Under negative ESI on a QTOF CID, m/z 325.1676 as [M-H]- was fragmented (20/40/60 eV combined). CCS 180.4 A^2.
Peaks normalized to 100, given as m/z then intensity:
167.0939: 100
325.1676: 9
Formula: C18H22N4O2
Fragments: 167.0939 C7H11N4O-
Rdbe: 10
Smiles: O=C(Cc1cccc(C2CC2)c1)N1CCCC(c2nc(=O)[nH][nH]2)C1
